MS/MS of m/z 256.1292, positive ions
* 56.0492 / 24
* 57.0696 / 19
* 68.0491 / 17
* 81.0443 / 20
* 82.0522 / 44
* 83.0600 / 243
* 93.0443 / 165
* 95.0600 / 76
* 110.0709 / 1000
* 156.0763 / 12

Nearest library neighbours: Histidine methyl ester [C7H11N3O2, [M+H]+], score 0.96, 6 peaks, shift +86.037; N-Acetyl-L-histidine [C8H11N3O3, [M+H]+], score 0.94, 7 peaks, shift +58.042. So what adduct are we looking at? [M+H]+. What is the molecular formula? C11H17N3O4. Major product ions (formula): 110.0709 C5H8N3+; 95.0600 C5H7N2+; 93.0443 C5H5N2+; 83.0600 C4H7N2+; 82.0522 C4H6N2+. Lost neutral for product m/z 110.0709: C6H10O4. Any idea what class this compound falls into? Carboxylic acids and derivatives / Amino acids, peptides, and analogues. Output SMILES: CC(C)(C)OC(=O)NC(Cc1cnc[nH]1)C(=O)O. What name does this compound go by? Boc-His-OH. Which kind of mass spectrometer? Orbitrap ID-X. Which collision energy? NCE 60%.
